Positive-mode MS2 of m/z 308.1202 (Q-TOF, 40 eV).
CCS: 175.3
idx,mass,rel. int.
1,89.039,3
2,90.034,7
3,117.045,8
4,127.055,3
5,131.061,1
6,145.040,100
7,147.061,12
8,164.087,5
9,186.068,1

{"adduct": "[M+H-H2O]+", "precursor_ion": "C18H15FN3O+", "formula": "C18H16FN3O2", "groups": "amide; alcohol; benzene ring; pyrrolidine; pyrazole; aryl fluoride", "smiles": "O=C(c1n[nH]c2ccccc12)N1CC(O)CC1c1ccc(F)cc1"}
